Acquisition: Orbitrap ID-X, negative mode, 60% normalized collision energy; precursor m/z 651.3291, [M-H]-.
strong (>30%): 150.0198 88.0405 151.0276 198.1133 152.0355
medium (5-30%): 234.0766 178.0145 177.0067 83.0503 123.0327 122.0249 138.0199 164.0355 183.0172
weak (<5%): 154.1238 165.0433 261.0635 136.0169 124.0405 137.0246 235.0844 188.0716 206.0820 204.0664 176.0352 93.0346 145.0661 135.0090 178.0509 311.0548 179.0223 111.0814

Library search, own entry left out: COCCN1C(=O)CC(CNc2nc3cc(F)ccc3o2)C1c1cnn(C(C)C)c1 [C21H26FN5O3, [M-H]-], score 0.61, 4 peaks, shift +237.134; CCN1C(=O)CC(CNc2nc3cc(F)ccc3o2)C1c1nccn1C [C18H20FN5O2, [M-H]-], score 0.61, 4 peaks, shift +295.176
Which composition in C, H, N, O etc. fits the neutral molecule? C36H48N2O9
MS2 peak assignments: 198.1133 C10H16NO3-, 88.0405 C3H6NO2-, 83.0503 C5H7O-
Which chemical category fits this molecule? Organic acids and derivatives > Carboxylic acids and derivatives
Can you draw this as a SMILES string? COC1C=CC=CC=CCC(OC(=O)C(C)NC(=O)C2CCCCC2)C(C)C(O)C(C)=CCCC2=C(O)C(=O)C=C(NC(=O)C1)C2=O
Library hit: Hydroxymycotrienin A
